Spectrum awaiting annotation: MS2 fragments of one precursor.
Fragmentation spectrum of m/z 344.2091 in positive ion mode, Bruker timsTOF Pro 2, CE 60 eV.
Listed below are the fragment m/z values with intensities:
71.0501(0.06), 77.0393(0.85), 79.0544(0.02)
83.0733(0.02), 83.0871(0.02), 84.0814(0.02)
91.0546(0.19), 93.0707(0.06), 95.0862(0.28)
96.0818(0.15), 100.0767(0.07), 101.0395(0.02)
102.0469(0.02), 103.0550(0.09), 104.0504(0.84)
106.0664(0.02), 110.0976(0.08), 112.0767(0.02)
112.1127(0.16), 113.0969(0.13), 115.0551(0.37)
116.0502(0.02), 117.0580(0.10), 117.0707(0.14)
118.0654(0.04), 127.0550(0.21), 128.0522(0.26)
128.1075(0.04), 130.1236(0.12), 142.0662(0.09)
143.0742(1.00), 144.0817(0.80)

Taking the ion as [M+H]+, the neutral mass is 344.2091 - 1.0073 = 343.2018 Da.
For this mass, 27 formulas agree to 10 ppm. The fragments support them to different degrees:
C15H26FN5O3 -0.4 ppm, 76%
C16H30N3O3P -1.9 ppm, 72%
C18H25N5O2 +2.9 ppm, 95%
C13H23F2N9 -7.6 ppm, 84%
C23H25N3 -8.8 ppm, 88%
Unlike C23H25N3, C18H25N5O2 can explain m/z 113.0969, namely as C7H13O+.
Preferred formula C18H25N5O2 -- +2.9 ppm, RDBE 9, strongest fragment support.
Taking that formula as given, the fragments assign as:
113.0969 C7H13O+, loss of C11H13N5O
112.1127 C7H14N+, loss of C11H12N4O2
104.0504 C7H6N+, loss of C11H20N4O2
96.0818 C6H10N+, loss of C12H16N4O2
95.0862 C7H11+, loss of C11H15N5O2
91.0546 C7H7+, loss of C11H19N5O2
77.0393 C6H5+, loss of C12H21N5O2; phenyl
The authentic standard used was 2-ethyl-2-(hydroxymethyl)-N-[1-(1-phenyl-1H-1,2,3-triazol-4-yl)ethyl]pyrrolidine-1-carboxamide, C18H25N5O2, SMILES CCC1(CO)CCCN1C(=O)NC(C)c1cn(-c2ccccc2)nn1.
Positional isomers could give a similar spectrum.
